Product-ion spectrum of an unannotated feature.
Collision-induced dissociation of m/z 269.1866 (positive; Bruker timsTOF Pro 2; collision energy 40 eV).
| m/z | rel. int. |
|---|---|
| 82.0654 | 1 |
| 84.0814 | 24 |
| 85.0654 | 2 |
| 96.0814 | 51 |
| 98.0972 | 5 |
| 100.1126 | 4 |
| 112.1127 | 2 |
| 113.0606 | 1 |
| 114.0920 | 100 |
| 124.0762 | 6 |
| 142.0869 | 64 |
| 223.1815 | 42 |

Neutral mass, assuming [M+H]+: 269.1866 - 1.0073 = 268.1793 Da.
At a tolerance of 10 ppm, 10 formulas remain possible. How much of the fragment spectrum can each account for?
C7H24N8OS -0.2 ppm, 45%
C14H24N2O3 +2.4 ppm, 100%
C8H25N6O2P +6.2 ppm, 45%
m/z 223.1815 fits C13H23N2O+ from C14H24N2O3 but has no sub-formula in C7H24N8OS.
Formula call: C14H24N2O3 | +2.4 ppm | RDBE 4
The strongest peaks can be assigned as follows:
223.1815 C13H23N2O+, loss of formic acid (or H2O + CO) (CH2O2)
142.0869 C7H12NO2+, loss of C7H13NO
114.0920 C6H12NO+, loss of C8H13NO2
96.0814 C6H10N+, loss of C8H15NO3
84.0814 C5H10N+, loss of C9H15NO3; tetrahydropyridinium (piperidine type)
Interpreted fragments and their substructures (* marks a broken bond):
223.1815 *C1(C)CCCN1CC(=O)N1CCC(C)CC1
142.0869 *CN1CCCC1(C)C(=O)O
96.0814 *N1CCC(C)CC1
Answer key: 2-methyl-1-[2-(4-methylpiperidin-1-yl)-2-oxoethyl]pyrrolidine-2-carboxylic acid (C14H24N2O3); SMILES CC1CCN(C(=O)CN2CCCC2(C)C(=O)O)CC1
